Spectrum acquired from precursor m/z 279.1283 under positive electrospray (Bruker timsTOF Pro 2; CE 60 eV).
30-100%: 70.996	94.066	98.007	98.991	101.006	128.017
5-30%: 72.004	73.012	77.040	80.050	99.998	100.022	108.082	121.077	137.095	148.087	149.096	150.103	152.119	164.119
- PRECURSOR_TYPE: [M+H]+
- Neutral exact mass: 278.1201
- Candidate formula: C13H18N4OS
- 2D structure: CCc1cc(C)nc(N(C)Cc2csnc2OC)n1
